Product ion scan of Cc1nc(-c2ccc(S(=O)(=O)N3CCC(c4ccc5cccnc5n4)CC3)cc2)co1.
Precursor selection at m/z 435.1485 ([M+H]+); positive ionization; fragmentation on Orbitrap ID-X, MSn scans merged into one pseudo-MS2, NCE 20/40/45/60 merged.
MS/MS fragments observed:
# major
171.0917 [C11H11N2+], 435.1485 [C23H23N4O3S+], 181.0761 [C12H9N2+], 182.0839
# moderate
169.0761 [C11H9N2+], 157.0760 [C10H9N2+], 183.0917 [C12H11N2+], 168.0683, 129.0447 [C8H5N2+], 155.0603 [C10H7N2+], 212.1184 [C13H14N3+], 170.0839
